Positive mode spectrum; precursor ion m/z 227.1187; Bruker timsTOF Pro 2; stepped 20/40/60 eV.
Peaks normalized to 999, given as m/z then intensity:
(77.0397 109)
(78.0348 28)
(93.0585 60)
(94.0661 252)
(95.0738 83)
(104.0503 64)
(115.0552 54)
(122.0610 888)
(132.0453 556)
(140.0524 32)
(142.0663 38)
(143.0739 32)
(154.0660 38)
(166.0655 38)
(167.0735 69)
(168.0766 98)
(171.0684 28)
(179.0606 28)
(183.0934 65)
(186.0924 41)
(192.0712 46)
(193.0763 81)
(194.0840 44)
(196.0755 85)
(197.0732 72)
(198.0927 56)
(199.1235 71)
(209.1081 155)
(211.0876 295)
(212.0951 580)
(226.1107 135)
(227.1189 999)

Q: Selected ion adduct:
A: [M+H-CH3OH]+
Q: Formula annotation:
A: C15H18N2O2
Q: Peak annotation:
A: 226.1107 C14H14N2O+, 212.0951 C13H12N2O+, 211.0876 C13H11N2O+, 209.1081 C14H13N2+, 132.0453 C8H6NO+, 122.0610 C7H8NO+, 94.0661 C6H8N+, 77.0397 C6H5+
Q: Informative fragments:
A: 77.0397 = phenyl
Q: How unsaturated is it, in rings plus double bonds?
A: 8
Q: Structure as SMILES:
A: c1(C(=O)Nc2cccc(COC)c2)ccc(C)n1C
Q: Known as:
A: N-[3-(methoxymethyl)phenyl]-1,5-dimethyl-1H-pyrrole-2-carboxamide
